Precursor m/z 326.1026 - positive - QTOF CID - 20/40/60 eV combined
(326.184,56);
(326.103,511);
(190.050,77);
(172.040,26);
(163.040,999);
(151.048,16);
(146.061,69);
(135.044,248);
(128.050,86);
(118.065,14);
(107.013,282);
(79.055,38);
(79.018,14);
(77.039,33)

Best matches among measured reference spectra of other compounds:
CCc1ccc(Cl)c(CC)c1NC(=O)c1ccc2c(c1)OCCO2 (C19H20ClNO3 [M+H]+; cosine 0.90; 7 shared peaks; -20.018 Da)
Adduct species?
[M+H]+
Give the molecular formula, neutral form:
C18H15NO5
Assign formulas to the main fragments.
163.040 C9H7O3+; 135.044 C8H7O2+; 107.013 C6H3O2+
Resolved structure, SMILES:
c1cc(C(=O)N2CCc3cc(C(=O)O)ccc32)cc2c1OCCO2
